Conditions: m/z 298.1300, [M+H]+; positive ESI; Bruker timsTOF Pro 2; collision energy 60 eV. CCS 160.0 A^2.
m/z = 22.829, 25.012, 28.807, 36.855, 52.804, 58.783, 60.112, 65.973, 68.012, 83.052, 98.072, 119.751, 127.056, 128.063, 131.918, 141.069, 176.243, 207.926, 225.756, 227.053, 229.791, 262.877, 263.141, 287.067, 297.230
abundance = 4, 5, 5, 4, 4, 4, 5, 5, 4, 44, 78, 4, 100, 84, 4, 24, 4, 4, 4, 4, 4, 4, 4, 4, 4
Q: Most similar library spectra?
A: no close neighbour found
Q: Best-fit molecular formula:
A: C15H15N5O2
Q: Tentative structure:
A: O=C(Cn1cnnn1)NCCOc1cccc2ccccc12
Q: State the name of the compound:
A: N-[2-(naphthalen-1-yloxy)ethyl]-2-(1H-1,2,3,4-tetrazol-1-yl)acetamide
